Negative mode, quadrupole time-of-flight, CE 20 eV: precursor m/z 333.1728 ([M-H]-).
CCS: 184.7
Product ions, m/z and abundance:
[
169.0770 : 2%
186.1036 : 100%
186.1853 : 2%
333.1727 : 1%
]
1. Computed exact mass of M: 334.1794
2. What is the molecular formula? C20H22N4O
3. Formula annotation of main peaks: 186.1036 C11H12N3-
4. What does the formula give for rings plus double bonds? 12
5. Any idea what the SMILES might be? CC(NC(=O)NCCc1ccccc1)c1nc(-c2ccccc2)c[nH]1
6. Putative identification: 3-[1-(4-phenyl-1H-imidazol-2-yl)ethyl]-1-(2-phenylethyl)urea
